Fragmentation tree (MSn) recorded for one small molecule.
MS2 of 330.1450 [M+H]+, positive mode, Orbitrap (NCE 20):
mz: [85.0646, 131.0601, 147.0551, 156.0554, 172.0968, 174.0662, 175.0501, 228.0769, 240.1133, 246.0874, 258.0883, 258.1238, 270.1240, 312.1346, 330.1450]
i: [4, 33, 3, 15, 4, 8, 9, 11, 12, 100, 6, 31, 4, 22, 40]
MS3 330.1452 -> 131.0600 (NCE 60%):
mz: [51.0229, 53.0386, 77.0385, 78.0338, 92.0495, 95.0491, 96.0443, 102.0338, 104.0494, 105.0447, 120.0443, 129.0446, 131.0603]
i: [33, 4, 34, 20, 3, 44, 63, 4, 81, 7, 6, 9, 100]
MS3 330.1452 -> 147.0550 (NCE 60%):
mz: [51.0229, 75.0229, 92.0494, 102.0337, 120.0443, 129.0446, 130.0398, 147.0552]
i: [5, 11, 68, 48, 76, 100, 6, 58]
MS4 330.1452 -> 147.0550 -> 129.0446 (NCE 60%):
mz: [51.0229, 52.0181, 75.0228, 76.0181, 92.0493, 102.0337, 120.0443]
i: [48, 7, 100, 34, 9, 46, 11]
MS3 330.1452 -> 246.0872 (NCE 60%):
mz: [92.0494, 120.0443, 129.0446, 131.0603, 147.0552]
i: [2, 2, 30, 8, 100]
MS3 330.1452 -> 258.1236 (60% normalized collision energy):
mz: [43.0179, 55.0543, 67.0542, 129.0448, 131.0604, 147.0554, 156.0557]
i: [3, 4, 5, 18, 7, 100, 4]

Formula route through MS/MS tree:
C17H20N3O4+ -(C9H13NO4)-> C8H7N2+
C17H20N3O4+ -(C5H8O)-> C12H12N3O3+
C17H20N3O4+ -(C3H4O2)-> C14H16N3O2+
formula	C17H19N3O4
smiles	c12ncccc1ccnc2C(=O)N(CCC(=O)O)C1CCOCC1
